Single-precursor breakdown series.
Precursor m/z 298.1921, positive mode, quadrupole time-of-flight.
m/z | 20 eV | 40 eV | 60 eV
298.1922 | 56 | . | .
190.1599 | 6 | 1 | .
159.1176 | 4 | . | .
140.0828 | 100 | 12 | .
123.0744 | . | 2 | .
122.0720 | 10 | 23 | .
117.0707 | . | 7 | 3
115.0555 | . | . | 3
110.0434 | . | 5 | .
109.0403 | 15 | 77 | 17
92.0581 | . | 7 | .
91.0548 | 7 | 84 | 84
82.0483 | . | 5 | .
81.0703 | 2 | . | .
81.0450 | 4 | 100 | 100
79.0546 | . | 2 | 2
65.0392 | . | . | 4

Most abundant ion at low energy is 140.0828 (C6H10N3O+); at high energy it is 81.0450 (C4H5N2+).
Give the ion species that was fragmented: [M+H]+. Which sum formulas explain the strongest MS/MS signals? 140.0828 C6H10N3O+; 122.0720 C6H8N3+; 109.0403 C5H5N2O+; 91.0548 C7H7+; 81.0450 C4H5N2+. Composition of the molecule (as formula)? C18H23N3O. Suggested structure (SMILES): CN(C(=O)Cc1ccn[nH]1)C1CCCC1Cc1ccccc1. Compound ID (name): N-(2-benzylcyclopentyl)-N-methyl-2-(1H-pyrazol-5-yl)acetamide.
